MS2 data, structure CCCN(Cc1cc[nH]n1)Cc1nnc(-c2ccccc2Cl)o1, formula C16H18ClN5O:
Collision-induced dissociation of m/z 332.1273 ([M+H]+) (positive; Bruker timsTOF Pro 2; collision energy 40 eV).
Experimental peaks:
strong (>30%): 72.081 81.045 152.119
